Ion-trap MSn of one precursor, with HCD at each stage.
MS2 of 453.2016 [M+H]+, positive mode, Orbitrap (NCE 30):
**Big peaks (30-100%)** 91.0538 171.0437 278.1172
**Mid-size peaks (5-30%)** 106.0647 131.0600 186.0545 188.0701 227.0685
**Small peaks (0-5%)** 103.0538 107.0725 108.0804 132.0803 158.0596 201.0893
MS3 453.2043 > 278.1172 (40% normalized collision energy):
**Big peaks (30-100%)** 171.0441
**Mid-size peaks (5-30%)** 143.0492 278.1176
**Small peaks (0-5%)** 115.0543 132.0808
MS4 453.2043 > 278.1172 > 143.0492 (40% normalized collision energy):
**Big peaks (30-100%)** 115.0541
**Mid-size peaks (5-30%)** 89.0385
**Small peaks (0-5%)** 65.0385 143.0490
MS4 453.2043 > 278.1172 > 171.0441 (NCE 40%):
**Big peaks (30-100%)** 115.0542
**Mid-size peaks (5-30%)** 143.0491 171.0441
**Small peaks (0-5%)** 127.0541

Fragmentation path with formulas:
C26H25N6O2+ -(C8H9N5)-> C18H16NO2+ -(C8H9NO)-> C10H7O+
Provide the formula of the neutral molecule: C26H24N6O2. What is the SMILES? CC1=C(C(=O)Nc2ccccc2C)C(c2ccccc2OCc2ccccc2)n2nnnc2N1.
